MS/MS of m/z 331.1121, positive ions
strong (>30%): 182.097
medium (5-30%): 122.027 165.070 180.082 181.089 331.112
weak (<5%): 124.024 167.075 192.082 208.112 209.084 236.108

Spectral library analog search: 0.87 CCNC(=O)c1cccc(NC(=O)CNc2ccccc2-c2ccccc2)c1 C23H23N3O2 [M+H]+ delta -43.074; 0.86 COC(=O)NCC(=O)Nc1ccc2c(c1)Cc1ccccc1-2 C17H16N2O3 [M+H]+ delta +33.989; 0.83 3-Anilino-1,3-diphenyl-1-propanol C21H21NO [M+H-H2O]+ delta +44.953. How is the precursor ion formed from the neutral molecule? [M+H]+. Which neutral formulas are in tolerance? C17H15F5O (+1.6 ppm), C17H18N2O3S (+3.1 ppm), C9H15ClN10O2 (-6.0 ppm), C11H21Cl2FN4O2 (+6.9 ppm); 73 CHNOPSFCl formulas within 10 ppm. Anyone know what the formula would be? C17H18N2O3S. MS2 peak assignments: 192.082 C14H10N+, 182.097 C13H12N+, 180.082 C13H10N+, 165.070 C13H9+, 122.027 C3H8NO2S+. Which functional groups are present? amide, sulfonamide, benzene ring. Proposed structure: N(C(=O)C(C)NS(C)(=O)=O)c1ccc2c(c1)Cc1ccccc1-2. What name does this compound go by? N-(9H-fluoren-2-yl)-2-methanesulfonamidopropanamide. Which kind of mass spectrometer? Bruker timsTOF Pro 2. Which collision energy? stepped 20/40/60 eV. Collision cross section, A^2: 181.1.
